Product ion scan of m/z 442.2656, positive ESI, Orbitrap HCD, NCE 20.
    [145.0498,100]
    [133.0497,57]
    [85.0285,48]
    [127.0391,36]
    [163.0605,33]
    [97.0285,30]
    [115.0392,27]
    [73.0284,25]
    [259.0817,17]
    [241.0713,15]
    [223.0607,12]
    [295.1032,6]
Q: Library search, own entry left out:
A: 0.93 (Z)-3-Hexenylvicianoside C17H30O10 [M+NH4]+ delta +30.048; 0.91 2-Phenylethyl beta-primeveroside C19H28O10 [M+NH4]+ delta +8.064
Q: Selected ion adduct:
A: [M+NH4]+
Q: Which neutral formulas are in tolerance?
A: C19H36O10 (+2.2 ppm), C18H32ClF3N6 (-2.7 ppm), C20H35ClF2N2O3 (+3.2 ppm), C18H31F3N4O4 (+4.8 ppm), C24H32N4OS (+4.9 ppm); 42 CHNOPSFCl formulas within 5 ppm
Q: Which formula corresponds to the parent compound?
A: C19H36O10
Q: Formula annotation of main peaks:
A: 163.0605 C6H11O5+; 145.0498 C6H9O4+; 133.0497 C5H9O4+; 127.0391 C6H7O3+; 85.0285 C4H5O2+
Q: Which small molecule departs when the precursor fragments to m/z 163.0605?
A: C13H29NO5
Q: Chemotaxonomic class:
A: Lipids and lipid-like molecules > Fatty Acyls > Fatty acyl glycosides
Q: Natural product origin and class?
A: Fatty acids / Fatty acyl glycosides / Fatty acyl glycosides of mono- and disaccharides
Q: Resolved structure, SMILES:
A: CCCCCCCCOC1OC(COC2OCC(O)C(O)C2O)C(O)C(O)C1O
Q: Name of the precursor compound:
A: (2R,3R,4S,5S,6R)-2-octoxy-6-[[(2S,3R,4S,5R)-3,4,5-trihydroxyoxan-2-yl]oxymethyl]oxane-3,4,5-triol
